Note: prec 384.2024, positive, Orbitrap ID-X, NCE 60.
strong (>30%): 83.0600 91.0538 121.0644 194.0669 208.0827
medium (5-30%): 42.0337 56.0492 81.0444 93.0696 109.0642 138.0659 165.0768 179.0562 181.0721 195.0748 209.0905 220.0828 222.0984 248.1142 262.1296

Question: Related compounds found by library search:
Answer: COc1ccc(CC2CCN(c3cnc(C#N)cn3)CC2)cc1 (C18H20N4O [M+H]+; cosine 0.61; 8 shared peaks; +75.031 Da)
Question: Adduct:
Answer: [M+H]+
Question: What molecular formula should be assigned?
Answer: C20H25N5O3
Question: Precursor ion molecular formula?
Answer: C20H26N5O3+
Question: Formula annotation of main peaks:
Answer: 262.1296 C12H16N5O2+; 208.0827 C8H10N5O2+; 194.0669 C7H8N5O2+; 121.0644 C8H9O+; 91.0538 C7H7+
Question: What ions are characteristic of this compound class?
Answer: 91.0538 = benzyl/tropylium
Question: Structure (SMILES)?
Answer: COc1ccccc1CC1CCN(c2nc3c(c(=O)[nH]c(=O)n3C)n2C)CC1
